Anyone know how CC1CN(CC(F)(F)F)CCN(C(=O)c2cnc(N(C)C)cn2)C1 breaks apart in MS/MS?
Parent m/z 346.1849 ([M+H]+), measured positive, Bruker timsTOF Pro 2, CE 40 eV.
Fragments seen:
x=80.0374 y=12 = C4H4N2+ | x=95.0608 y=100 | x=122.0717 y=41 = C6H8N3+ | x=140.0817 y=3 | x=150.0664 y=87 = C7H8N3O+
